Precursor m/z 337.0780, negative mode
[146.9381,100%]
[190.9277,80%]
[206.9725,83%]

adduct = [M+Cl]-
formula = C16H18N2O2S
instrument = Orbitrap ID-X
collision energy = merged NCE 15/20/60
